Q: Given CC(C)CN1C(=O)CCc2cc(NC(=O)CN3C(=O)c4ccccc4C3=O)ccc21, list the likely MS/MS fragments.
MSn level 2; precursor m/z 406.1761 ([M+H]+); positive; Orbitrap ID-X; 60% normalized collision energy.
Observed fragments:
strong (>30%): 160.0390 [C9H6NO2+]
medium (5-30%): 149.0230 163.0863 [C9H11N2O+]
weak (<5%): 57.0696 [C4H9+] 133.0280 [C8H5O2+] 175.0864 [C10H11N2O+]
